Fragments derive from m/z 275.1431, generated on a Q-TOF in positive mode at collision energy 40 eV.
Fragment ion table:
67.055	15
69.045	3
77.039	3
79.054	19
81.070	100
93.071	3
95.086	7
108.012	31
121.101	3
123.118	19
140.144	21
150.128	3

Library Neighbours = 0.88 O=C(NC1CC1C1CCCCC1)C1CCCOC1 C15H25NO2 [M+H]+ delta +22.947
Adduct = [M+H]+
Candidate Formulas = C20H18O (+0.2 ppm), C12H22N2O3S (+2.6 ppm), C8H21F2N4O2P (-4.4 ppm); 17 CHNOPSFCl formulas within 10 ppm
Formula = C12H22N2O3S
Fragments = 140.144 C9H18N+, 123.118 C9H15+, 108.012 C2H6NO2S+, 95.086 C7H11+, 81.070 C6H9+, 79.054 C6H7+, 69.045 C3H5N2+, 67.055 C5H7+
Groups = amide; sulfonamide; pyrrolidine
Smiles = C1(C2CCCC2)CCCN1C(=O)CNS(C)(=O)=O
